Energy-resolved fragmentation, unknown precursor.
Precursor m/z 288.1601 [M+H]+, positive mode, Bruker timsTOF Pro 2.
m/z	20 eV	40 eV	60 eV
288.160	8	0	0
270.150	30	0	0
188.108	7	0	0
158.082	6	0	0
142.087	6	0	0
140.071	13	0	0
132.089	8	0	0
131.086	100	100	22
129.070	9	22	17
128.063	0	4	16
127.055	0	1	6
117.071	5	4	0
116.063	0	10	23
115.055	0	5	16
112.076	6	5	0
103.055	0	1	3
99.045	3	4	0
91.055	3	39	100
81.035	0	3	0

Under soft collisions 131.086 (C10H11+) leads; under hard collisions 91.055 (C7H7+) leads.
Question: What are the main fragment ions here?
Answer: 270.150 C17H20NO2+, 140.071 C7H10NO2+, 131.086 C10H11+, 129.070 C10H9+, 128.063 C10H8+, 116.063 C9H8+, 115.055 C9H7+, 91.055 C7H7+
Question: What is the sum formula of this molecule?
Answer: C17H21NO3
Question: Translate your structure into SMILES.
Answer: CN(CC1CCc2ccccc21)C(=O)C1(C(=O)O)CCC1
